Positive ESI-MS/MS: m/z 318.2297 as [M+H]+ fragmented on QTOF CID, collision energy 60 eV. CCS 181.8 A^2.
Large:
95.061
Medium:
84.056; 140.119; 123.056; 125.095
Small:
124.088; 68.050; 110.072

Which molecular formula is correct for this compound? C17H27N5O. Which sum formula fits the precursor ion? C17H28N5O+. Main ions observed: 140.119 C7H14N3+; 123.056 C6H7N2O+; 95.061 C5H7N2+. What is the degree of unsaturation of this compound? 7. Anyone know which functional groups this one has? amide, pyrazole. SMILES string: CC(C)(C)n1nc(C(C)(C)C)cc1NC(=O)Cc1cnn(C)c1. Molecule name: N-(1,3-di-tert-butyl-1H-pyrazol-5-yl)-2-(1-methyl-1H-pyrazol-4-yl)acetamide.
